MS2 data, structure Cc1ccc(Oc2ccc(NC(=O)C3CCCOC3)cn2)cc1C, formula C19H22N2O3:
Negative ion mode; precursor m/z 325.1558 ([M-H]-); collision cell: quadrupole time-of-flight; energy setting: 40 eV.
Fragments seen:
* {325.155, 57}
* {307.147, 2}
* {220.085, 12}
* {213.103, 100}
* {135.020, 100}
* {108.032, 77}
* {99.045, 5}
